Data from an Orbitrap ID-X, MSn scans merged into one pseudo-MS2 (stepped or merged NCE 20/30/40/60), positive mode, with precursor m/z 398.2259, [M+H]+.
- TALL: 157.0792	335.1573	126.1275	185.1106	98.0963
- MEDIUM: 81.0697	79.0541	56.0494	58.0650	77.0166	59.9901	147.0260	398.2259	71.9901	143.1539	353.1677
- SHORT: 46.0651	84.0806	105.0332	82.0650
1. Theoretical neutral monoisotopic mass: 397.2188
2. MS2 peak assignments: 335.1573 C21H23N2S+, 185.1106 C9H17N2S+, 157.0792 C7H13N2S+, 126.1275 C8H16N+, 98.0963 C6H12N+, 81.0697 C6H9+, 79.0541 C6H7+, 56.0494 C3H6N+
3. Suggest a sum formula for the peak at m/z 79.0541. C6H7+
4. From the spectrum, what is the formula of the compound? C23H31N3OS
5. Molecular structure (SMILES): CN(C)C1CCCCC1NC(=S)NC(c1ccccc1)C(O)c1ccccc1
